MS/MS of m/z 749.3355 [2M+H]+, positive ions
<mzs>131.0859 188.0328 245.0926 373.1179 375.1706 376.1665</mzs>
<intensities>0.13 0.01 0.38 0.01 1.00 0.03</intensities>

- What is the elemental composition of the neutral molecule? C23H22N2O3
- Enter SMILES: CN1C(=O)c2ccc(C(=O)N(C3CC3)C3CCCc4ccccc43)cc2C1=O
- Title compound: N-cyclopropyl-2-methyl-1,3-dioxo-N-(1,2,3,4-tetrahydronaphthalen-1-yl)-2,3-dihydro-1H-isoindole-5-carboxamide
- MS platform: Bruker timsTOF Pro 2
- Collision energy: 20 eV
- CCS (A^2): 267.7
